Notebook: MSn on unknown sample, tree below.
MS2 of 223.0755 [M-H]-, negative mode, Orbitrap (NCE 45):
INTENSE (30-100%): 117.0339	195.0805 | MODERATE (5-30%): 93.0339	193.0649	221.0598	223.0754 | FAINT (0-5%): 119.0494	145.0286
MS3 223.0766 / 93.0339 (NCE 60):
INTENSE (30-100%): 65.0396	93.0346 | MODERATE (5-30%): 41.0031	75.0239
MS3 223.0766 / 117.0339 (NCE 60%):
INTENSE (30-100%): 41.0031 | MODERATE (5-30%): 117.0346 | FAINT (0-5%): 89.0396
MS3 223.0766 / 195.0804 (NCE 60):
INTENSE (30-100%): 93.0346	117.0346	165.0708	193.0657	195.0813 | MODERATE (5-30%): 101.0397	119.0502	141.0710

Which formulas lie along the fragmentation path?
C15H11O2-, minus C9H6O gives C6H5O-
C15H11O2-, minus C7H6O gives C8H5O-
C15H11O2-, minus CO gives C14H11O-
Neutral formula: C15H12O2
Name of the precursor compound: 2-Hydroxychalcone
Assigned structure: O=C(C=Cc1ccccc1O)c1ccccc1
